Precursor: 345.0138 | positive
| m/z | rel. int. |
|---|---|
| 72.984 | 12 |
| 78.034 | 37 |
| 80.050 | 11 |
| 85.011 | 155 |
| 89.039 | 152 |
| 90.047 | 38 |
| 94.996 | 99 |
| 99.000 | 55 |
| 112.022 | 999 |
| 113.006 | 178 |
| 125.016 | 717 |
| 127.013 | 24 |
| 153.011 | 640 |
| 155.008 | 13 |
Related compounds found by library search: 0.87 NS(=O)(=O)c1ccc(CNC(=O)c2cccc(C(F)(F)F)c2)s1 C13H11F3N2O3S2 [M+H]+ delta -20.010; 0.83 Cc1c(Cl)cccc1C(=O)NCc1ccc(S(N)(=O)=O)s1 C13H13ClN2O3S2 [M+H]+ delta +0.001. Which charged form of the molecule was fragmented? [M+H]+. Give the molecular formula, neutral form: C13H13ClN2O3S2. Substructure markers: 125.016 = chlorobenzyl. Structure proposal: Cc1ccc(C(=O)NCc2ccc(S(N)(=O)=O)s2)c(Cl)c1. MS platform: Bruker timsTOF Pro 2. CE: 60 eV. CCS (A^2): 181.1.
